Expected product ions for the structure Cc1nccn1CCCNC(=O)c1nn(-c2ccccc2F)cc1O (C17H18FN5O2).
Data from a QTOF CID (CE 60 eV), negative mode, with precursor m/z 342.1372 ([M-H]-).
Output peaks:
MZ = [95.030, 120.029, 156.034]
ab = [100, 12, 17]
assignment = ["C6H4F-", "", ""]
